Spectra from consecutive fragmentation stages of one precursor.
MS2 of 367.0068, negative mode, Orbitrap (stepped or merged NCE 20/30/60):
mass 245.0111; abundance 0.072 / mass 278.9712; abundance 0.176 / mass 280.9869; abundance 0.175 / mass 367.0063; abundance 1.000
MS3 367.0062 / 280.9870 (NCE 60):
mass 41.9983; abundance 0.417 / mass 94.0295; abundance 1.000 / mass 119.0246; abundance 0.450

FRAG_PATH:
C16H13Cl2N2O2S-, minus C4H6S gives C12H7Cl2N2O2-
1. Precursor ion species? [M-H]-
2. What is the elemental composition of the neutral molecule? C16H14Cl2N2O2S
3. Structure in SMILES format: O=C(Nc1cccc(Cl)c1Cl)c1ccc(OC2CCSC2)nc1
